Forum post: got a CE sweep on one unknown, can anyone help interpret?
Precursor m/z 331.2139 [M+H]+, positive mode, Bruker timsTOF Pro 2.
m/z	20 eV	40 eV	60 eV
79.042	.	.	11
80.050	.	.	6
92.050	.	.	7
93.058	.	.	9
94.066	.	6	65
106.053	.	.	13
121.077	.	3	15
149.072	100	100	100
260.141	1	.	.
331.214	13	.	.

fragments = 149.072 C8H9N2O+, 121.077 C7H9N2+, 106.053 C6H6N2+, 94.066 C6H8N+, 79.042 C5H5N+
formula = C18H26N4O2
smiles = CN(C)c1ccc(C(=O)N2CCCC(C(=O)NCC3CC3)C2)cn1
